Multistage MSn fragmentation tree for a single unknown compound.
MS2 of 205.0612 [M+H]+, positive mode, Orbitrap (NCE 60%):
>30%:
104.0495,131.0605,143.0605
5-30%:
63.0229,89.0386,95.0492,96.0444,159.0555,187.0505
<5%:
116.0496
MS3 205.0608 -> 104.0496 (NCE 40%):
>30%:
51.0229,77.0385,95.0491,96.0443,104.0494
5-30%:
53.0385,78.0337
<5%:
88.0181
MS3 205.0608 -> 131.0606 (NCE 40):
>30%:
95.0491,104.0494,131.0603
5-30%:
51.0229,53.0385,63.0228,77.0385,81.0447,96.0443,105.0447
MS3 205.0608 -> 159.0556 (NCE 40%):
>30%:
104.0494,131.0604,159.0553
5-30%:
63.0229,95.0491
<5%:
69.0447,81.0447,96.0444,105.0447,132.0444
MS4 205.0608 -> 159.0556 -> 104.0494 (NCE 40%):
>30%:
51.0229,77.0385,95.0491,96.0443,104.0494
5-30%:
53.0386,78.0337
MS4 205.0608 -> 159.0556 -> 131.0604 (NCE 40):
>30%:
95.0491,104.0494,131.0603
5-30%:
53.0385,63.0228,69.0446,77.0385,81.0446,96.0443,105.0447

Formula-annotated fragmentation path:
C10H9N2O3+ -(C2H2O3)-> C8H7N2+
C10H9N2O3+ -(CH2O2)-> C9H7N2O+ -(C2HNO)-> C7H6N+
C10H9N2O3+ -(CH2O2)-> C9H7N2O+ -(CO)-> C8H7N2+
Q: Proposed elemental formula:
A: C10H8N2O3
Q: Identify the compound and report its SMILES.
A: O=C(O)c1cc(-n2ccnc2)ccc1O
